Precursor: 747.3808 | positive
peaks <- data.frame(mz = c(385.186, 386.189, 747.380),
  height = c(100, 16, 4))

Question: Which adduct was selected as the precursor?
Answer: [2M+Na]+
Question: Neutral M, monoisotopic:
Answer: 362.1954
Question: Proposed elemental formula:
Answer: C18H26N4O4
Question: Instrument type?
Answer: Bruker timsTOF Pro 2
Question: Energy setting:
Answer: 20/40/60 eV combined
Question: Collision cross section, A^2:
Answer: 280.0
